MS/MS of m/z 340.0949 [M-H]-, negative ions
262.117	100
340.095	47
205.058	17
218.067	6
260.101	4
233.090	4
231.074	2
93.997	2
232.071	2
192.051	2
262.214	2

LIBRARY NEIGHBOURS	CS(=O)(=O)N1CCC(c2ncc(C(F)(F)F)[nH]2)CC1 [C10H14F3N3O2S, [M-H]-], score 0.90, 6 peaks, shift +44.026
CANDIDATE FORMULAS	C10H21ClN5O4P (+0.6 ppm), C15H17F2N3O2S (+3.6 ppm), C12H21ClF5NS (+5.4 ppm), C8H14F3N9OS (+8.1 ppm); 76 CHNOPSFCl formulas within 10 ppm
FORMULA	C15H17F2N3O2S
FRAGMENTS	262.117 C14H14F2N3-, 260.101 C14H12F2N3-, 233.090 C13H11F2N2-, 205.058 C11H7F2N2-
SMILES	CS(=O)(=O)N1CCC(c2ncc(-c3ccc(F)c(F)c3)[nH]2)CC1
NAME	4-[5-(3,4-difluorophenyl)-1H-imidazol-2-yl]-1-methanesulfonylpiperidine
INSTRUMENT	Bruker timsTOF Pro 2
COLLISION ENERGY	20/40/60 eV combined
CCS	176.7
